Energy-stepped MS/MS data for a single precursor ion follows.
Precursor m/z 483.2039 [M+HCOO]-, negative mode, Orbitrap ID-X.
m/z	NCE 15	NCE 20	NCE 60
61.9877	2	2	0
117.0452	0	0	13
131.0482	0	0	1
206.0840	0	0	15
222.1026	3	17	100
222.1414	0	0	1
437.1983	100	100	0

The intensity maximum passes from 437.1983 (C27H25N4O2-) at low energy to 222.1026 (C14H12N3-) at high energy.
- Identify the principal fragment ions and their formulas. 437.1983 C27H25N4O2-; 222.1026 C14H12N3-; 117.0452 C7H5N2-
- Top-ranked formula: C27H26N4O2
- Assigned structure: COCCn1cc(CC(=O)NC(c2ccccc2)c2nc3ccccc3[nH]2)c2ccccc21
